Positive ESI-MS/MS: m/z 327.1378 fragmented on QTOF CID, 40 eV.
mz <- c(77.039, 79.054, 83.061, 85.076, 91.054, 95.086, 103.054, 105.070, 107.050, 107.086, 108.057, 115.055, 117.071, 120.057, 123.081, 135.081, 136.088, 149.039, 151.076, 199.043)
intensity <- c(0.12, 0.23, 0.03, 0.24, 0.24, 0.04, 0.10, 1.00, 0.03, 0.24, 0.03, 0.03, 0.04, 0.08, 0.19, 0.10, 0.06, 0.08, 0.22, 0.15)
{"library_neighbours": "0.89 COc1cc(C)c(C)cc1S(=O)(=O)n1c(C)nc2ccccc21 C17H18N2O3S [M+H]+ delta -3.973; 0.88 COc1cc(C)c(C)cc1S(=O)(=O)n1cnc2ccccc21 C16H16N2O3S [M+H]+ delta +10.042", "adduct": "[M+H]+", "neutral_mass": "326.1300", "candidate_formulas": "C15H19F5O2 (0.0 ppm), C15H28ClFS2 (+0.1 ppm), C13H16F2N6O2 (+0.7 ppm), C15H22N2O4S (+1.5 ppm); 53 CHNOPSFCl formulas within 10 ppm", "formula": "C15H22N2O4S", "fragments": "123.081 C8H11O+, 107.086 C8H11+, 105.070 C8H9+, 91.054 C7H7+, 85.076 C4H9N2+", "groups": "amide; methoxy; sulfonamide; benzene ring; piperazine", "smiles": "COc1cc(C)c(C)cc1S(=O)(=O)N1CCN(C(C)=O)CC1"}
